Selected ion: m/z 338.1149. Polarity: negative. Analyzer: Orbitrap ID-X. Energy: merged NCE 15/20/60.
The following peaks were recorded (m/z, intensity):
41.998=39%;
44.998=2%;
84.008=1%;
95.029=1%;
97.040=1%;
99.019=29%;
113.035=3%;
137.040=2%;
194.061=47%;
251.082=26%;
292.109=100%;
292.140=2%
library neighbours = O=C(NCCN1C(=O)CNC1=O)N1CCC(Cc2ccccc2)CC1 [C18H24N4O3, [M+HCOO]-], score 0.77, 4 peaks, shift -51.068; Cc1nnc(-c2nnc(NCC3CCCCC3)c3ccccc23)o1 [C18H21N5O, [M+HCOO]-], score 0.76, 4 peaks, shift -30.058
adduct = [M+HCOO]-
candidate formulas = C10H15N9S (-1.4 ppm), C14H16FN3O3 (-3.0 ppm), C6H18ClF2N7O2 (-4.0 ppm); 15 CHNOPSFCl formulas within 5 ppm
formula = C14H16FN3O3
fragments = 41.998 CNO-
diagnostic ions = 41.998 = cyanate
smiles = Cc1nocc1NC(=O)NCC(C)(O)c1ccc(F)cc1
